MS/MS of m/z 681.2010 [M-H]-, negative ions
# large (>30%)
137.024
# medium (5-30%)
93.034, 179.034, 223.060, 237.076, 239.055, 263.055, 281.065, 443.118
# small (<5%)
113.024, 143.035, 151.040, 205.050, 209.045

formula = C31H38O17
fragments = 443.118 C19H23O12-, 239.055 C11H11O6-, 137.024 C7H5O3-
class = Cinnamic acids and derivatives / Hydroxycinnamic acids and derivatives
name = Tenuifoliside A
smiles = COc1cc(C=CC(=O)OC2C(O)C(CO)OC2(CO)OC2OC(COC(=O)c3ccc(O)cc3)C(O)C(O)C2O)cc(OC)c1OC
main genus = Polygala
instrument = Orbitrap ID-X
collision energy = NCE 30%
